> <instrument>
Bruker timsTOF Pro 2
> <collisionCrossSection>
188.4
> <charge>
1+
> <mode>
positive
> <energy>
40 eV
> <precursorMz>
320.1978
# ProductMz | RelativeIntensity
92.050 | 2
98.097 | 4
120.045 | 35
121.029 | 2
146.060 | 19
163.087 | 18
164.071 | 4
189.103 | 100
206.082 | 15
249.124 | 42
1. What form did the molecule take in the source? [M+H]+
2. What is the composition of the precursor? C17H26N3O3+
3. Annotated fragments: 249.124 C13H17N2O3+, 189.103 C11H13N2O+, 163.087 C9H11N2O+, 146.060 C9H8NO+, 120.045 C7H6NO+
4. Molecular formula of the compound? C17H25N3O3
5. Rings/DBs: 7
6. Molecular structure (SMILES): COC(C)C(=O)Nc1ccc(C(=O)NCCN2CCCC2)cc1
